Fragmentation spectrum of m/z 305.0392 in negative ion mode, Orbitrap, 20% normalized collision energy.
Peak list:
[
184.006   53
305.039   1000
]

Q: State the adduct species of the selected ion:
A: [M-H]-
Q: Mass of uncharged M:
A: 306.0474
Q: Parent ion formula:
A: C14H10FN2O3S-
Q: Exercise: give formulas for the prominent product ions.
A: 184.006 C7H6NO3S-
Q: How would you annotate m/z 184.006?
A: C7H6NO3S-
Q: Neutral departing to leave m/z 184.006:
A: C7H4FN
Q: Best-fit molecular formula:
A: C14H11FN2O3S
Q: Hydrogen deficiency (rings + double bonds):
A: 10
Q: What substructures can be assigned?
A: sulfonamide, urea, benzene ring, aryl fluoride
Q: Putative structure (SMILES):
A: O=C1Nc2ccccc2S(=O)(=O)N1Cc1ccc(F)cc1
